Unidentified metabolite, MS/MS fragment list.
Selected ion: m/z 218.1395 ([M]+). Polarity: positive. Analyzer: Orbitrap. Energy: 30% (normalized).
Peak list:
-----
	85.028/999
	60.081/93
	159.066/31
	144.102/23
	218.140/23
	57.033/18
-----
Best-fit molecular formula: C10H20NO4+
From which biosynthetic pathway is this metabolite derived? Fatty acids > Fatty esters
Please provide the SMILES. CCC(=O)OC(CC(=O)O)C[N+](C)(C)C
Which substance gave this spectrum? Propionyl-L-Carnitine
Q: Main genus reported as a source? Homo
